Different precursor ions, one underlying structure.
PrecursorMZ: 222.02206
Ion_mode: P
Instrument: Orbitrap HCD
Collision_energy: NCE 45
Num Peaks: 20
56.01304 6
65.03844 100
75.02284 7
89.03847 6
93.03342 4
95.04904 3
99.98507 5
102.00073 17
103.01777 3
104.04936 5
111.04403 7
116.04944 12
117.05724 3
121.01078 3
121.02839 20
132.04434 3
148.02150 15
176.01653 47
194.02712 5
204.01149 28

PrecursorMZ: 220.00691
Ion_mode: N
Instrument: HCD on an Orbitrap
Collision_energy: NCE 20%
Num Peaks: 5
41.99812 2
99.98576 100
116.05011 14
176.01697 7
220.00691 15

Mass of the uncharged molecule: 221.0148 from 222.02206 as [M+H]+; 221.0142 from 220.00691 as [M-H]-.
{"formula": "C10H7NO3S", "fragments": "from the [M+H]+ precursor, 204.01149 C10H6NO2S+, 176.01653 C9H6NOS+, 121.02839 C7H5O2+, 102.00073 C3H4NOS+, 65.03844 C5H5+", "smiles": "O=C(O)c1cccc(Oc2nccs2)c1"}
